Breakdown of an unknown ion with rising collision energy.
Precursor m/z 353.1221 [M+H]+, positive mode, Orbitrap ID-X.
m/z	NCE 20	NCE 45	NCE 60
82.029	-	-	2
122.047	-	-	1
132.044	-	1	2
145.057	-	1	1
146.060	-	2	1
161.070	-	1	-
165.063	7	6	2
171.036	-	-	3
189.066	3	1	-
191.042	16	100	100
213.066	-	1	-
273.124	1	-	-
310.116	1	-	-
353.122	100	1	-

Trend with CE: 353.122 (C16H16F3N4O2+) dominant early, 191.042 (C7H6F3N2O+) dominant late.
1. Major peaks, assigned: 191.042 C7H6F3N2O+
2. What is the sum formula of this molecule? C16H15F3N4O2
3. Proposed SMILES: n1c(C)c(C(=O)Nc2ccc3c(c2)C(=O)NCC3)cn1CC(F)(F)F
